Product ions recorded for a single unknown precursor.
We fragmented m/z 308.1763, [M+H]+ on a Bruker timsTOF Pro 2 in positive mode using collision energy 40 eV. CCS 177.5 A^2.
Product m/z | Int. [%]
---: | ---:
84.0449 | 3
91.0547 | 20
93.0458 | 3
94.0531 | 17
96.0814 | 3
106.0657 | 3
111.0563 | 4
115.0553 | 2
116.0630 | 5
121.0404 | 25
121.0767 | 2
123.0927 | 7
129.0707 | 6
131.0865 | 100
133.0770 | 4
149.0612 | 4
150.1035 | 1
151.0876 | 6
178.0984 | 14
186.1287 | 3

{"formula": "C19H21N3O", "smiles": "c1cccc2c1C(N(C(=O)Cc1cncnc1)C1CC1)CCC2"}
